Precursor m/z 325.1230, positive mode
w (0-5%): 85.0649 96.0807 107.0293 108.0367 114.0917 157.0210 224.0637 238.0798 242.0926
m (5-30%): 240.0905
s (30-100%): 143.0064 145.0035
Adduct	[M+H]+
Candidate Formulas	C15H18ClFN4O (+1.3 ppm), C9H19F3N2O7 (+4.0 ppm), C16H21O5P (+9.5 ppm); 58 CHNOPSFCl formulas within 10 ppm
Formula	C15H18ClFN4O
Precursor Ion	C15H19ClFN4O+
Smiles	OC1(Cn2ccnn2)CCCN(Cc2ccc(Cl)c(F)c2)C1
Instrument	Bruker timsTOF Pro 2
Collision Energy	40 eV
Ccs	170.7
